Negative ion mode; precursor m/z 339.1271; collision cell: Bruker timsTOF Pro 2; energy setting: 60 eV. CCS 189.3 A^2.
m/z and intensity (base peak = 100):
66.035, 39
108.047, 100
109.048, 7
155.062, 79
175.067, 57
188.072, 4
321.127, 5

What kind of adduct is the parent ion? [M-H]-
Neutral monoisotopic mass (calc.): 340.1336
Candidate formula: C18H17FN4O2
Interpreted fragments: 175.067 C10H8FN2-; 155.062 C10H7N2-; 66.035 C4H4N-
Rings/DBs: 12
Detected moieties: amide, benzene ring, pyridine, imidazole, aryl fluoride
Output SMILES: Cc1ccc(C(=O)NCc2ccc(-n3ccnc3C)c(F)c2)c(=O)[nH]1
